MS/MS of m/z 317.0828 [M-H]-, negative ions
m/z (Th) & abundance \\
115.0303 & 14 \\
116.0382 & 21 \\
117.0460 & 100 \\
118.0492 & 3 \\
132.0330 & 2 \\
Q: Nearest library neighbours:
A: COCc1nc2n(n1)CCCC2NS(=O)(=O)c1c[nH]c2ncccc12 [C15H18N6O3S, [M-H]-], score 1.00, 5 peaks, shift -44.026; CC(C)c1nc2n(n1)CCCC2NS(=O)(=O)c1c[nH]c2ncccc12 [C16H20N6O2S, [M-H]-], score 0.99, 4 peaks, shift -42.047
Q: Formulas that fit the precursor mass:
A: C13H14N6O2S (+0.6 ppm), C20H14O4 (+2.7 ppm), C11H19N4O3PS (-4.6 ppm), C12H19Cl2F3N2 (+7.3 ppm); 69 CHNOPSFCl formulas within 10 ppm
Q: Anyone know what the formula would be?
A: C13H14N6O2S
Q: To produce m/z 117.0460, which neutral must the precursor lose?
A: C6H8N4O2S
Q: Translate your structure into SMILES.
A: O=S(=O)(NC1CCCn2ncnc21)c1c[nH]c2ncccc12
Q: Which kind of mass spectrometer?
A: Bruker timsTOF Pro 2
Q: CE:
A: 60 eV
Q: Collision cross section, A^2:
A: 167.8
